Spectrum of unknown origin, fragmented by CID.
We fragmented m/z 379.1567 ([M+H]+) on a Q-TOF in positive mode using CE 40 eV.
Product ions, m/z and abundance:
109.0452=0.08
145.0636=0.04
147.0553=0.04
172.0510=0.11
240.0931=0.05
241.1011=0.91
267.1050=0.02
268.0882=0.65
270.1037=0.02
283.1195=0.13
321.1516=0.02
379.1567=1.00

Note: [M+H]+ assumed; M = 379.1567 - 1.0073 = 378.1494 Da.
Exam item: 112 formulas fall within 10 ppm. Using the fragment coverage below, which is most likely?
C12H21F2N8O2P +0.3 ppm, 100%
C21H19FN4O2 +0.6 ppm, 100%
C14H19FN10S -1.2 ppm, 100%
Coverage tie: C21H19FN4O2 and C14H19FN10S. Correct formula C21H19FN4O2, mass error +0.6 ppm, RDBE 14.
Can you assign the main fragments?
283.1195 C15H15N4O2+, loss of C6H5F
268.0882 C15H11FN3O+, loss of C6H9NO
240.0931 C14H11FN3+, loss of C7H9NO2
172.0510 C9H6N3O+, loss of C12H14FNO
109.0452 C7H6F+, loss of C14H14N4O2; fluorobenzyl
Substructure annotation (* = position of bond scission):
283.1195 *Cc1nc2cc(NC(=O)C3(C#N)CCOCC3)ccc2[nH]1
268.0882 *C(=O)Nc1ccc2[nH]c(Cc3ccc(F)cc3)nc2c1
240.0931 *Nc1ccc2[nH]c(Cc3ccc(F)cc3)nc2c1
172.0510 *Cc1nc2cc(NC(*)=O)ccc2[nH]1
These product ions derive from N#CC1(C(=O)Nc2ccc3[nH]c(Cc4ccc(F)cc4)nc3c2)CCOCC1, molecular formula C21H19FN4O2.
